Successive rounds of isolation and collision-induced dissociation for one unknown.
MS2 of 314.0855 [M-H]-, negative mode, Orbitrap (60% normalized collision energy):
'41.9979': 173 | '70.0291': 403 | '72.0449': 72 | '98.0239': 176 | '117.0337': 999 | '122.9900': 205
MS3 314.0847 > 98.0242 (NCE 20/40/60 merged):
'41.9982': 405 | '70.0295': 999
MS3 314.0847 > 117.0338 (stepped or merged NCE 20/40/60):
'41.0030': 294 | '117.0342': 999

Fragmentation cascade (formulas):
C17H16NO3S- -(C13H12OS)-> C4H4NO2-
C17H16NO3S- -(C9H11NO2S)-> C8H5O-
Formula: C17H17NO3S
Smiles: OC(C)(CNC(=O)Cc1ccsc1)c1cc2ccccc2o1
